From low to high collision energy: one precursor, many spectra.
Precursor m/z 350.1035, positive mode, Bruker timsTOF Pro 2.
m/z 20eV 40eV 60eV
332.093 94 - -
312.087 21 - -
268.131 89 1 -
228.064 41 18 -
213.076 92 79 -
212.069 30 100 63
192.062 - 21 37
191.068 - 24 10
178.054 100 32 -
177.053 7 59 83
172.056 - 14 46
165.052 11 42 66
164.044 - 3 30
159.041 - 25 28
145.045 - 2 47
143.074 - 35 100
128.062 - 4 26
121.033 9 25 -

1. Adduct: [M+H]+
2. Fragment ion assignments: 332.093 C15H17F3NO2S+; 228.064 C11H9F3NO+; 192.062 C11H8F2N+; 178.054 C6H12NO3S+; 159.041 C8H6F3+; 128.062 C10H8+
3. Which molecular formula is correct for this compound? C15H18F3NO3S
4. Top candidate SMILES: CC1(S(=O)(=O)N2CC(O)CC2c2ccc(C(F)(F)F)cc2)CC1
